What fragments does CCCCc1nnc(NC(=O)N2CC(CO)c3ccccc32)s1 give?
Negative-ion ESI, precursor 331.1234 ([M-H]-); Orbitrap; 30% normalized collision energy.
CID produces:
57.975 89
116.050 320
118.066 381
148.076 999
156.059 86
182.038 23
216.077 37
331.123 195
